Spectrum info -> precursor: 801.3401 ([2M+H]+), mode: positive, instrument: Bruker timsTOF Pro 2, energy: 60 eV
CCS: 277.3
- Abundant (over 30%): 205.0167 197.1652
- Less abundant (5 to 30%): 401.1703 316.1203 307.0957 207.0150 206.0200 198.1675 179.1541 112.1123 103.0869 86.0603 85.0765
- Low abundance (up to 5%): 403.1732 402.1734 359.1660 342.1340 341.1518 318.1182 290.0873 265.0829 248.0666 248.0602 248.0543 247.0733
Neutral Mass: 400.1666
Formula: C21H25ClN4O2
Fragments: 316.1203 C17H19ClN3O+, 307.0957 C14H16ClN4O2+, 205.0167 C10H6ClN2O+, 197.1652 C11H21N2O+, 179.1541 C11H19N2+, 112.1123 C7H14N+, 86.0603 C4H8NO+, 85.0765 C4H9N2+
Smiles: n1[nH]cc(C(=O)N2CCN(C(C)=O)C3(CCCCC3)C2)c1-c1cccc(Cl)c1
